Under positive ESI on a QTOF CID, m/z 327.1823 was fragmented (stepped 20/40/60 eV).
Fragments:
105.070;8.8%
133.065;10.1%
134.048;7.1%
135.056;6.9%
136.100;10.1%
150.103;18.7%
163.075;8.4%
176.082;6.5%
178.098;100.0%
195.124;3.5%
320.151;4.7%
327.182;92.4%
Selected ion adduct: [M+H]+. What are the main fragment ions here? 178.098 C9H12N3O+, 176.082 C9H10N3O+, 150.103 C8H12N3+, 136.100 C8H12N2+, 135.056 C7H7N2O+, 134.048 C7H6N2O+, 133.065 C9H9O+, 105.070 C8H9+. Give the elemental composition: C18H22N4O2. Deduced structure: C(NC(=O)NC1CCOc2ccccc21)c1ccnc(N(C)C)c1.
